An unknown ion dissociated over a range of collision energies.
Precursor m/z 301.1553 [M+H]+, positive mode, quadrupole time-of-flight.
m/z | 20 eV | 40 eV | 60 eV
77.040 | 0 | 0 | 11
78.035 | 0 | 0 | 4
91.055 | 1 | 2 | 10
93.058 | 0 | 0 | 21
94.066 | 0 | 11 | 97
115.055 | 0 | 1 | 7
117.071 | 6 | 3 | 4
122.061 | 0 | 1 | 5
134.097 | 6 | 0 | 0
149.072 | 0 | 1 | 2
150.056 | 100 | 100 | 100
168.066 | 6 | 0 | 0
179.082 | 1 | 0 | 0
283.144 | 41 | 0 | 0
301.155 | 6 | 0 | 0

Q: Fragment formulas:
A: 283.144 C17H19N2O2+, 150.056 C8H8NO2+, 94.066 C6H8N+, 93.058 C6H7N+, 77.040 C6H5+
Q: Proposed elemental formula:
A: C17H20N2O3
Q: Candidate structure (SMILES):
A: Cc1cc(C)c(C(=O)NCC(O)Cc2ccccc2)c(=O)[nH]1
Q: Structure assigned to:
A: N-(2-hydroxy-3-phenylpropyl)-4,6-dimethyl-2-oxo-1,2-dihydropyridine-3-carboxamide
